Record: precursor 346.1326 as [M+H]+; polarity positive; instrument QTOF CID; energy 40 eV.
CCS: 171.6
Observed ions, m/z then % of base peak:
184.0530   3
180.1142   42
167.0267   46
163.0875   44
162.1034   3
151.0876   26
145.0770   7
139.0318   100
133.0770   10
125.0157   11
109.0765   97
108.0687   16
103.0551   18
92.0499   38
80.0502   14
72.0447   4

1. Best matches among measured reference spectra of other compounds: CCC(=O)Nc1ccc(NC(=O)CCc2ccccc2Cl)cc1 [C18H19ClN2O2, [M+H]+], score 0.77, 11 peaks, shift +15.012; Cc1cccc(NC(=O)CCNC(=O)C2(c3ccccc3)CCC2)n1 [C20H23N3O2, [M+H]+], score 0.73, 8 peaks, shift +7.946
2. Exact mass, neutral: 345.1244
3. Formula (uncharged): C18H20ClN3O2
4. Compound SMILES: O=C(CCc1cccc(Cl)c1)NCCC(=O)NCc1ccncc1
5. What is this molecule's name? 3-[3-(3-chlorophenyl)propanamido]-N-[(pyridin-4-yl)methyl]propanamide
